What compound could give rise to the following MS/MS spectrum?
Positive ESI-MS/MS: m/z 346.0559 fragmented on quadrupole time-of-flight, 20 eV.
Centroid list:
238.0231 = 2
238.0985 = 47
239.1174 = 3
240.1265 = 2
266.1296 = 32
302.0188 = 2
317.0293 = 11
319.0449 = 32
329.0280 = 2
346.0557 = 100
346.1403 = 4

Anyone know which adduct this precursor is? [M+H]+. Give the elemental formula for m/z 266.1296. C16H16N3O+. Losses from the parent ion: BrH (hydrogen bromide) to 266.1296. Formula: C16H16BrN3O. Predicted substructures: amide; benzene ring; pyrimidine; aryl bromide. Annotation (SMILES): c1(Br)cc(CC)c2c(c1)CCCN2C(=O)c1cncnc1.
